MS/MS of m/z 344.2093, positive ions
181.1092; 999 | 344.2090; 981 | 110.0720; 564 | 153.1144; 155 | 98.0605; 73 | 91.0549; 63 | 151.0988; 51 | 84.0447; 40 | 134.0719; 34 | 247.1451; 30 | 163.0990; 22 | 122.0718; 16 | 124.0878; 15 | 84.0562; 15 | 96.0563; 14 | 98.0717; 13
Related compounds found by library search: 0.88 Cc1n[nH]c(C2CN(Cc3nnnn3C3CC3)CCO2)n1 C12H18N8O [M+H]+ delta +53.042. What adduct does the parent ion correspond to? [M+H]+. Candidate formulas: C18H25N5O2 (+3.5 ppm), C14H30FNO7 (+4.1 ppm), C15H29ClF3N3 (+5.3 ppm), C15H29N5O2S (-6.3 ppm), C15H26F5N3 (-7.8 ppm); 27 CHNOPSFCl formulas within 10 ppm. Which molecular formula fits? C18H25N5O2. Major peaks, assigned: 181.1092 C8H13N4O+; 153.1144 C7H13N4+; 110.0720 C5H8N3+; 98.0605 C5H8NO+; 91.0549 C7H7+. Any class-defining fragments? 91.0549 = benzyl/tropylium. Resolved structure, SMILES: CCN(Cc1ccccc1)C(=O)CN1CCOC(c2nc(C)n[nH]2)C1. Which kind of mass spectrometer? Bruker timsTOF Pro 2. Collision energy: 20/40/60 eV combined. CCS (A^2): 185.3.
